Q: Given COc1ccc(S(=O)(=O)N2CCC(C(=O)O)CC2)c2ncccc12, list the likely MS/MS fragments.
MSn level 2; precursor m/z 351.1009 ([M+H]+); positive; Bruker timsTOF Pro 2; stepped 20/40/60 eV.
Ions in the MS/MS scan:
moderate: 115.0422, 131.0368, 143.0368, 222.0225. major: 146.0602, 158.0604, 174.0554, 351.1018.
CCS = 178.7
